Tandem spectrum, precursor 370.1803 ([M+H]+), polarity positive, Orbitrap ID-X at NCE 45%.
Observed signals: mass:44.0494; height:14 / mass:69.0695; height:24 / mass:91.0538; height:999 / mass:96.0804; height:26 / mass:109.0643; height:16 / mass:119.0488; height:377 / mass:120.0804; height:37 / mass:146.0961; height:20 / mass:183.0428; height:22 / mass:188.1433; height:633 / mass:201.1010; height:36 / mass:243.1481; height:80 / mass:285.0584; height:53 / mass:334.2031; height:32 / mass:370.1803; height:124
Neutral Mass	369.1720
Precursor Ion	C20H25ClN5+
Fragments	334.2031 C20H24N5+, 243.1481 C13H17N5+, 201.1010 C10H11N5+, 188.1433 C13H18N+, 120.0804 C8H10N+, 91.0538 C7H7+
Neutral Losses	ClH (hydrogen chloride) to 334.2031
Diagnostic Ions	91.0538 = benzyl/tropylium
Formula	C20H24ClN5
Rdbe	11
Groups	tertiary amine; benzene ring; piperidine; pyrimidine; aryl chloride
Smiles	CC1CCN(Cc2ccccc2)CC1N(C)c1nc(Cl)nc2[nH]ccc12
Name	N-((3S,4S)-1-benzyl-4-methylpiperidin-3-yl)-2-chloro-N-methyl-7H-pyrrolo[2,3-d]pyrimidin-4-amine
